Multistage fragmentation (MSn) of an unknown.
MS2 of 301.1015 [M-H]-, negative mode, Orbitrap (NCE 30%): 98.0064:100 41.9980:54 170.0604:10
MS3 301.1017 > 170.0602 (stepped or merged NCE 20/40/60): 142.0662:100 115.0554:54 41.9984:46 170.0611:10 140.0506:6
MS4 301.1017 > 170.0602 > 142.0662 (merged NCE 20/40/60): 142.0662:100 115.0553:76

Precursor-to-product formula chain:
C16H17N2O2S- -(C5H9NOS)-> C11H8NO- -(CO)-> C10H8N-
Molecular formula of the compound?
C16H18N2O2S
Molecular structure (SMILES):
COC1(CNC(=O)Nc2cccs2)Cc2ccccc2C1
